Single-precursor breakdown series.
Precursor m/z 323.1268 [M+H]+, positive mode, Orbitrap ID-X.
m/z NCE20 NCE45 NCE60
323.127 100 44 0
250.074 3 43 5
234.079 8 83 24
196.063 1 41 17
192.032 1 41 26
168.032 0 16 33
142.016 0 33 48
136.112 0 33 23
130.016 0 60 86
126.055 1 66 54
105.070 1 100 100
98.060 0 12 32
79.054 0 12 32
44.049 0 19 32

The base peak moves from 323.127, C15H20ClN4O2+, at the lowest energy to 105.070, C8H9+, at the highest.
FRAGMENTS	250.074 C12H13ClN3O+, 234.079 C12H13ClN3+, 196.063 C9H11ClN3+, 192.032 C9H7ClN3+, 168.032 C7H7ClN3+, 142.016 C5H5ClN3+, 136.112 C9H14N+, 130.016 C4H5ClN3+
FORMULA	C15H19ClN4O2
SMILES	CN1CC2(CC3CCC(C2)N3c2ncc(Cl)cn2)OCC1=O
